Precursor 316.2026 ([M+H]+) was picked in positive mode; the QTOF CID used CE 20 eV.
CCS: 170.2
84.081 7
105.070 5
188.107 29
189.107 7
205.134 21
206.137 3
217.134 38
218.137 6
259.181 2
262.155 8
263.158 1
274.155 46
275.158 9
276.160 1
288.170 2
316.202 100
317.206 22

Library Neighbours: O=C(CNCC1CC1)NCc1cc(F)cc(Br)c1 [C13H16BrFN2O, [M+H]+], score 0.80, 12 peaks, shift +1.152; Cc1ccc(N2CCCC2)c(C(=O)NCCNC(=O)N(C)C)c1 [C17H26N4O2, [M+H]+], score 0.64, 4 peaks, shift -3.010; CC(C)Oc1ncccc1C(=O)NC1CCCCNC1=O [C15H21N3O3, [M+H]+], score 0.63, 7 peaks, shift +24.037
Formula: C18H25N3O2
Fragments: 274.155 C15H20N3O2+, 217.134 C13H17N2O+, 188.107 C12H14NO+
Smiles: CC1CCN1CC(=O)NCc1cccc(CN2CCCC2=O)c1
Name: 2-(2-methylazetidin-1-yl)-N-({3-[(2-oxopyrrolidin-1-yl)methyl]phenyl}methyl)acetamide
